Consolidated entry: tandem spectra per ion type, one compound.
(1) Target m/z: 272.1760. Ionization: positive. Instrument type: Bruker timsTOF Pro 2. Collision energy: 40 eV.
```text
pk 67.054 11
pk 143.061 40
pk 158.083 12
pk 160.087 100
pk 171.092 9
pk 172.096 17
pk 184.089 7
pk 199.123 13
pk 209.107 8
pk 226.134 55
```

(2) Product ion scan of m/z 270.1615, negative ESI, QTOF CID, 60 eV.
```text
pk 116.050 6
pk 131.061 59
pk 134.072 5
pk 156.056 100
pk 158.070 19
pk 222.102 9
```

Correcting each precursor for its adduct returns 271.1687 from 272.1760 as [M+H]+, 271.1688 from 270.1615 as [M-H]-.
formula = C16H21N3O
fragments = from the [M+H]+ precursor, 226.134 C14H16N3+; 199.123 C13H15N2+; 160.087 C9H10N3+; 143.061 C9H7N2+; 67.054 C5H7+
smiles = CCOC1CCCC1Nc1ncnc2ccc(C)cc12
